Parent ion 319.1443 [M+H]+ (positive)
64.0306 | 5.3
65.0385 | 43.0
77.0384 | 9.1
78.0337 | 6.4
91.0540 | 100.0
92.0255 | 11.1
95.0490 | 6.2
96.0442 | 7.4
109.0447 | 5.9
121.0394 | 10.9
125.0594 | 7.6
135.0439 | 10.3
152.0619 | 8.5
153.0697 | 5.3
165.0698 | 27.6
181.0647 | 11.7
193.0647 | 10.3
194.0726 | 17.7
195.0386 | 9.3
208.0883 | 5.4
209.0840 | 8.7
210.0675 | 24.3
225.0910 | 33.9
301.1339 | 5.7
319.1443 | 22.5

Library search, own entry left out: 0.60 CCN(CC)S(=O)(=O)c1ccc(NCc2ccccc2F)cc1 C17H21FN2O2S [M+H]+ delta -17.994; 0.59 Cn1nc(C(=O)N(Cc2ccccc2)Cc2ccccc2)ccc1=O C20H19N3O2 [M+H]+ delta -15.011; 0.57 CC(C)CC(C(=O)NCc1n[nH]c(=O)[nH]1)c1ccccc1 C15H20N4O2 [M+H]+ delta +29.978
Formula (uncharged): C20H18N2O2
Exercise: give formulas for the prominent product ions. 225.0910 C15H13O2+, 210.0675 C14H10O2+, 194.0726 C14H10O+, 193.0647 C14H9O+, 121.0394 C6H5N2O+, 92.0255 C6H4O+, 91.0540 C7H7+, 65.0385 C5H5+
Enter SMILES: COc1cccc(C(=O)N(Cc2ccccc2)c2ccccn2)c1
Instrument: Orbitrap ID-X, MSn scans merged into one pseudo-MS2
CE: merged NCE 20/30/40/60
